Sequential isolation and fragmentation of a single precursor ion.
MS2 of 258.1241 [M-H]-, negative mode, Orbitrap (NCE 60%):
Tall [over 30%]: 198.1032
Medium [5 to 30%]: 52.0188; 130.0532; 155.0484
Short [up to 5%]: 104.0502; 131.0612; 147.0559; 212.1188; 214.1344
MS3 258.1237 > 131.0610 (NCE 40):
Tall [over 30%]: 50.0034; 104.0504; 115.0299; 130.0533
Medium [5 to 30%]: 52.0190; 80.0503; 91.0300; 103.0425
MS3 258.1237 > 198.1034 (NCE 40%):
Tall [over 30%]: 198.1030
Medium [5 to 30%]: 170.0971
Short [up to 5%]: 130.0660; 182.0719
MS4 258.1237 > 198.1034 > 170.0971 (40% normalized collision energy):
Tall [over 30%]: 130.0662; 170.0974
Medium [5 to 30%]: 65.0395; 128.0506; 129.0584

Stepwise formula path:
C14H16N3O2- -(C6H9NO2)-> C8H7N2-
C14H16N3O2- -(C2H4O2)-> C12H12N3- -(N2)-> C12H12N-
formula: C14H17N3O2
smiles: n1(Cc2cccnc2)nc(C(=O)O)cc1C(C)(C)C
